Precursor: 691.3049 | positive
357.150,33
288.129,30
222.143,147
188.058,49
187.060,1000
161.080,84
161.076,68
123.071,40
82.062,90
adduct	[2M+Na]+
formula	C15H22N6OS
groups	urea, thiazole
smiles	CCCc1nc(NC(=O)NCc2nnc3n2CCC3)sc1CC
instrument	Bruker timsTOF Pro 2
collision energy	60 eV
ccs	260.0
